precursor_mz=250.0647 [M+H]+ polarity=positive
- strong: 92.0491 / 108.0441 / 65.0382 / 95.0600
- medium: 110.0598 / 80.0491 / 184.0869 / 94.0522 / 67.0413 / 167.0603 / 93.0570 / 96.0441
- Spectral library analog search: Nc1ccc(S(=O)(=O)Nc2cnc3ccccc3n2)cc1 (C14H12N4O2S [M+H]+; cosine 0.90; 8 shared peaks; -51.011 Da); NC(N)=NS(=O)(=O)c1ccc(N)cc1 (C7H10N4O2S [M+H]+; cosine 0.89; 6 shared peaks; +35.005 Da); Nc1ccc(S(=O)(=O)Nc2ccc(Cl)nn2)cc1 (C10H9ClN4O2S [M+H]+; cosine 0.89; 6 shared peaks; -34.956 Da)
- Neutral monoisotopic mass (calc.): 249.0572
- So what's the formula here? C11H11N3O2S
- What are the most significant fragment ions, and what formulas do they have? 95.0600 C5H7N2+, 94.0522 C5H6N2+, 93.0570 C6H7N+, 92.0491 C6H6N+, 80.0491 C5H6N+
- Substructure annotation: aniline nitrogen; sulfonamide; benzene ring; pyridine
- Putative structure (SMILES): Nc1ccc(S(=O)(=O)Nc2ccccn2)cc1
- State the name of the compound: sulfapyridine
- Instrument: Orbitrap ID-X
- CE: 60% (normalized)
